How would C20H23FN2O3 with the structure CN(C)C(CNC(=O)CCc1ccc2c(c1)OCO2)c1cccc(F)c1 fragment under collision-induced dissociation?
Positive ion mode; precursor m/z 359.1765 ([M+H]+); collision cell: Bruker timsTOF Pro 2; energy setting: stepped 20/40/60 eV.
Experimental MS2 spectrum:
[77.039, 5][C6H5+] [79.055, 2][C6H7+] [91.055, 4] [105.034, 2] [118.066, 7]
[135.045, 100] [138.072, 40][C8H9FN+] [149.060, 2] [177.055, 5][C10H9O3+] [314.119, 52][C18H17FNO3+]
[359.177, 12][C20H24FN2O3+]
